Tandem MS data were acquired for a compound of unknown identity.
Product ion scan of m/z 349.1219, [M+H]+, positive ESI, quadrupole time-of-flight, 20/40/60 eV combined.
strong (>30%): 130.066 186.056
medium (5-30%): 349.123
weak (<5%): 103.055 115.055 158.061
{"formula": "C17H20N2O4S", "smiles": "Cc1c(C(=O)N2CCC(C)S(=O)(=O)CC2)c(O)nc2ccccc12", "name": "4-(2-hydroxy-4-methylquinoline-3-carbonyl)-7-methyl-1lambda6,4-thiazepane-1,1-dione"}
